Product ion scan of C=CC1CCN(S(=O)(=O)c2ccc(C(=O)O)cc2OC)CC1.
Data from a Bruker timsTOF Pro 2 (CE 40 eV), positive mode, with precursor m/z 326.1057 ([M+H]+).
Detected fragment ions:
68.050  0.14 C4H6N+; 69.058  0.08 C4H7N+; 77.039  0.68 C6H5+; 79.055  0.52 C6H7+; 82.065  0.93 C5H8N+; 93.034  0.14 C6H5O+; 95.049  0.88 C6H7O+; 96.081  0.28 C6H10N+; 105.034  0.25 C7H5O+; 107.050  0.11 C7H7O+; 110.097  0.59 C7H12N+; 121.029  0.98 C7H5O2+; 123.045  0.24 C7H7O2+; 149.024  0.17 C8H5O3+; 167.035  0.92; 215.002  1.00 C8H7O5S+
Ion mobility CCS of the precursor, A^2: 171.5
